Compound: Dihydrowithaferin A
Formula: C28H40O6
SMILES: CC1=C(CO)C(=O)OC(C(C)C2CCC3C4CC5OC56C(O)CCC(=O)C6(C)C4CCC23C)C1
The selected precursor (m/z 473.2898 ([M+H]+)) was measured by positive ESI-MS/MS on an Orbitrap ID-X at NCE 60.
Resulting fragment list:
<msms>
  <ion mz="65.038" intensity="17" ion="C5H5+"/>
  <ion mz="67.054" intensity="100" ion="C5H7+"/>
  <ion mz="81.069" intensity="7" ion="C6H9+"/>
  <ion mz="93.069" intensity="7" ion="C7H9+"/>
  <ion mz="95.049" intensity="12" ion="C6H7O+"/>
  <ion mz="95.085" intensity="5" ion="C7H11+"/>
  <ion mz="105.069" intensity="7" ion="C8H9+"/>
  <ion mz="107.085" intensity="8" ion="C8H11+"/>
  <ion mz="109.064" intensity="5" ion="C7H9O+"/>
  <ion mz="131.085" intensity="5" ion="C10H11+"/>
  <ion mz="143.085" intensity="8" ion="C11H11+"/>
  <ion mz="145.101" intensity="9" ion="C11H13+"/>
  <ion mz="147.116" intensity="7" ion="C11H15+"/>
  <ion mz="157.101" intensity="5" ion="C12H13+"/>
  <ion mz="181.101" intensity="5" ion="C14H13+"/>
  <ion mz="223.148" intensity="5" ion="C17H19+"/>
</msms>
